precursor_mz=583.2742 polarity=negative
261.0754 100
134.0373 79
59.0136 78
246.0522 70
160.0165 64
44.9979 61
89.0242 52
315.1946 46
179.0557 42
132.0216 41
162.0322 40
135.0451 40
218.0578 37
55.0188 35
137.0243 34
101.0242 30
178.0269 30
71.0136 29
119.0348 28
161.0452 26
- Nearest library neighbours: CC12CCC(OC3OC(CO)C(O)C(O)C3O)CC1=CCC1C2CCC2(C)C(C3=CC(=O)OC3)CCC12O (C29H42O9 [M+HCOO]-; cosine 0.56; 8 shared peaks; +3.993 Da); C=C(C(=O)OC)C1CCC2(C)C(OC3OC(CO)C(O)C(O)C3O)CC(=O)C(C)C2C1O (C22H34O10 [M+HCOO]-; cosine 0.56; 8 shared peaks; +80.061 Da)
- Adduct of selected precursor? [M+HCOO]-
- What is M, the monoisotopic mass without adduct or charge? 538.2778
- Formulas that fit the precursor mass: C18H40F2N6O10 (-2.6 ppm), C27H49Cl2O4P (+2.7 ppm), C28H42O10 (-3.3 ppm), C24H41ClF2N4O5 (+4.9 ppm); 146 CHNOPSFCl formulas within 5 ppm
- what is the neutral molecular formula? C28H42O10
- Peak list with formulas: 315.1946 C20H27O3-; 179.0557 C6H11O6-; 137.0243 C7H5O3-; 101.0242 C4H5O3-; 89.0242 C3H5O3-; 59.0136 C2H3O2-; 55.0188 C3H3O-; 44.9979 CHO2-
- Instrument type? Orbitrap ID-X, MSn scans merged into one pseudo-MS2
- CE: stepped or merged NCE 20/30/40/60
